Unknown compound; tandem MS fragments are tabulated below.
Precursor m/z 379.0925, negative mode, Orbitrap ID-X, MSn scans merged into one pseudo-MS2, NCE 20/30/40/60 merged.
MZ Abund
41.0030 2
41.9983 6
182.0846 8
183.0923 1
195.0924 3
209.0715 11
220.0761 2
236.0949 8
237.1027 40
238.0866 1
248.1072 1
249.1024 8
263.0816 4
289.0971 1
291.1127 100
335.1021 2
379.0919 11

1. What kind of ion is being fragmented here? [M-H]-
2. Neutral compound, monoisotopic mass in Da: 380.1008
3. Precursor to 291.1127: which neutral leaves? C2O4
4. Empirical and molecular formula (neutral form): C20H16N2O6
5. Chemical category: Biphenyls and derivatives
6. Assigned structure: O=C(O)C=CC(=O)Nc1ccc(-c2ccc(NC(=O)C=CC(=O)O)cc2)cc1
